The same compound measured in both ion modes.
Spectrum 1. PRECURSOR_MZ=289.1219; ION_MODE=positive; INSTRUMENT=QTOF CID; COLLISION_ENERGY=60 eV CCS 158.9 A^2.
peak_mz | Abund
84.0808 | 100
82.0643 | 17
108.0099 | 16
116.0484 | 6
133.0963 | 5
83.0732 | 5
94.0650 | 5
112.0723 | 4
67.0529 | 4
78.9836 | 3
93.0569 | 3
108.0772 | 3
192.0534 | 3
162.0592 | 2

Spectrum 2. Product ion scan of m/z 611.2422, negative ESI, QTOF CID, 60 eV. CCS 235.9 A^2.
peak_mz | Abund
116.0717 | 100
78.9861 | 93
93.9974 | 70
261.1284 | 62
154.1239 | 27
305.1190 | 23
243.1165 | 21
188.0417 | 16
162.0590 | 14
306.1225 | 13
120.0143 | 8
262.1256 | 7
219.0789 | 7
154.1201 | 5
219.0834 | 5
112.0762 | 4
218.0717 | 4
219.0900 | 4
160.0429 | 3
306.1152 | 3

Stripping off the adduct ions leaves 306.1252 from 289.1219 as [M+H-H2O]+; 306.1247 from 611.2422 as [2M-H]-.
Q: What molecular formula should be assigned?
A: C12H22N2O5S
Q: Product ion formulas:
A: from the [2M-H]- precursor, 243.1165 C11H19N2O2S-, 154.1239 C9H16NO-, 116.0717 C5H10NO2-, 93.9974 CH4NO2S-, 78.9861 CH3O2S-
Q: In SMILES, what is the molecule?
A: OC(=O)CN(C(=O)C1CCN(S(C)(=O)=O)CC1)C(C)C
